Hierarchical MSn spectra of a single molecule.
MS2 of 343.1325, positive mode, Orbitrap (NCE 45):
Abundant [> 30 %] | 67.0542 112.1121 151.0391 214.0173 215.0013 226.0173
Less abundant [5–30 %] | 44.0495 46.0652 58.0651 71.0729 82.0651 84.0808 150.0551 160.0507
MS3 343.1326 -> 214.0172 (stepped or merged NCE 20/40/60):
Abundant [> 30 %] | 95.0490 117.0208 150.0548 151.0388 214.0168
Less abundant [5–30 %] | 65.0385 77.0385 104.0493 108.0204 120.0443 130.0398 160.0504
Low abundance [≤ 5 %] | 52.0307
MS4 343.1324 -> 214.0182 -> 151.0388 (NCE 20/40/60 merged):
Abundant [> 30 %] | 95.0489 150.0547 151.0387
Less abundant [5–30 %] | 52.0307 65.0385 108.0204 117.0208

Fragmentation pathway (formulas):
C15H23N2O5S+ -(C7H15NO)-> C8H8NO4S+ -(HNOS)-> C8H7O3+
Q: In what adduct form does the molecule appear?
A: [M+H]+
Q: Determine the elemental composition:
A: C15H22N2O5S
Q: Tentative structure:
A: COc1ccc(C(=O)O)c(S(=O)(=O)NCC2CC(N(C)C)C2)c1
